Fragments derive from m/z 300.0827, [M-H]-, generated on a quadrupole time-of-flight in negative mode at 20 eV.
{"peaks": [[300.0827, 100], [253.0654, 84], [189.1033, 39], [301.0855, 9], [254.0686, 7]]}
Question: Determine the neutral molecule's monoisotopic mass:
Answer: 301.0896
Question: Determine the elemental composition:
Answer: C12H16FN3O3S
Question: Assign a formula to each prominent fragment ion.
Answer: 253.0654 C11H13N2O3S-; 189.1033 C11H13N2O-
Question: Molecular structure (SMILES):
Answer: C1CNCCN1C(=O)c1ccc(F)c(S(=O)(=O)NC)c1
